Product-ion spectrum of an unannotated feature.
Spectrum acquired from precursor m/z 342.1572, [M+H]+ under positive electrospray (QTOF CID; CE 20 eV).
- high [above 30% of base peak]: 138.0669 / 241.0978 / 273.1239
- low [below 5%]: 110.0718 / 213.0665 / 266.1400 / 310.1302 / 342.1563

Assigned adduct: [M+H]+. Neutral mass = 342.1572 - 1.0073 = 341.1499 Da.
The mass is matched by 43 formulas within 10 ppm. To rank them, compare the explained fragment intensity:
C14H20FN5O4 0.0 ppm, 100%
C17H19N5O3 +3.3 ppm, 100%
C17H27NO2S2 +4.7 ppm, 100%
C11H20N9O2P +6.3 ppm, 100%
C12H17F2N9O -7.3 ppm, 100%
Rather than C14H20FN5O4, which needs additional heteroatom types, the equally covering C17H19N5O3 is selected (+3.3 ppm, RDBE 11).
With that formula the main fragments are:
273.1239 C15H17N2O3+, loss of C2H3N3
241.0978 C14H13N2O2+, loss of C3H7N3O
213.0665 C12H9N2O2+, loss of C5H11N3O
138.0669 C6H8N3O+, loss of C11H12N2O2
Here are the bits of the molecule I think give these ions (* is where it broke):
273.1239 *CCCC(=O)Nc1c(C(=O)OC)n(C)c2ccccc12
241.0978 *CCCC(=O)Nc1c(C(*)=O)n(C)c2ccccc12
213.0665 *CC(=O)Nc1c(C(*)=O)n(C)c2ccccc12
138.0669 *C(=O)CCCn1cncn1
Our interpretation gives methyl 1-methyl-3-[4-(1H-1,2,4-triazol-1-yl)butanamido]-1H-indole-2-carboxylate (C17H19N5O3): COC(=O)c1c(NC(=O)CCCn2cncn2)c2ccccc2n1C
